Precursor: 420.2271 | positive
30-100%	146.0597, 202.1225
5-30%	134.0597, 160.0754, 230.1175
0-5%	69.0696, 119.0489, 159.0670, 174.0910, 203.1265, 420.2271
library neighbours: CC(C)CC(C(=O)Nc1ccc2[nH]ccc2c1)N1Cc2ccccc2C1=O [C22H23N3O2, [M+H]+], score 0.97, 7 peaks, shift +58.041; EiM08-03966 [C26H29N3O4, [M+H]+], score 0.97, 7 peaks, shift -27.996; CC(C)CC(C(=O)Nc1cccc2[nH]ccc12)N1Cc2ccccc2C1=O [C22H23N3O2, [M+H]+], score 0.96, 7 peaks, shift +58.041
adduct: [M+H]+
neutral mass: 419.2209
candidate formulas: C20H29F4N3O2 (+0.6 ppm), C23H31F2N3S (-2.0 ppm), C18H34FN5OS2 (+2.2 ppm), C25H29N3O3 (-2.5 ppm), C21H25N9O (+3.9 ppm); 44 CHNOPSFCl formulas within 5 ppm
formula: C25H29N3O3
smiles: COc1ccc2[nH]cc(CCNC(=O)C(CC(C)C)N3Cc4ccccc4C3=O)c2c1
name: EiM08-27871
instrument: Orbitrap ID-X
collision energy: stepped or merged NCE 20/30/60
